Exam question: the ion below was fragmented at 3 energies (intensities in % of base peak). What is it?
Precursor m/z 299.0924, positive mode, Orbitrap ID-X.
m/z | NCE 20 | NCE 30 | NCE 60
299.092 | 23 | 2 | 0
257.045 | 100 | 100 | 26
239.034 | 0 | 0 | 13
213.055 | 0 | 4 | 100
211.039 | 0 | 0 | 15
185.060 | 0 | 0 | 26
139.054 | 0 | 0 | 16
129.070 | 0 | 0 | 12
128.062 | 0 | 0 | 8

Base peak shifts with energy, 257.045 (C14H9O5+) first, then 213.055 (C13H9O3+) at the top of the ramp.
Ion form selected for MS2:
[M+H]+
Which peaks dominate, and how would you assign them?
257.045 C14H9O5+, 239.034 C14H7O4+, 213.055 C13H9O3+, 211.039 C13H7O3+, 185.060 C12H9O2+
Neutral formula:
C17H14O5
Likely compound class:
Organoheterocyclic compounds > Benzopyrans > 1-benzopyrans
What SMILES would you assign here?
CC(C)Oc1ccc2c(=O)c3cc(C(=O)O)ccc3oc2c1
